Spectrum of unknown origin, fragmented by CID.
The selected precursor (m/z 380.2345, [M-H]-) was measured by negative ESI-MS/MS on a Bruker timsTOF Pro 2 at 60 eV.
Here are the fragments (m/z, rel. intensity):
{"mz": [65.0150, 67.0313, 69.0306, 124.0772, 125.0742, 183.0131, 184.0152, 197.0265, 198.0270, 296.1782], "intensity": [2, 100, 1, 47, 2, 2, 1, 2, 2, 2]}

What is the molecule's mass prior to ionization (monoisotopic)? 381.2416
Determine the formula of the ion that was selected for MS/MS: C23H30N3O2-
Fragment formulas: 67.0313 C3H3N2-
State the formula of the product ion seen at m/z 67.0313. C3H3N2-
Determine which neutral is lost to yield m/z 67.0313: C20H27NO2
What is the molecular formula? C23H31N3O2
What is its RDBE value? 10
What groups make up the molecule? amide; benzene ring; pyrazole
Any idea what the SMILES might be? O=C(NCC1(Cc2ccccc2)CCCCC1)c1ccnn1C1CCOCC1
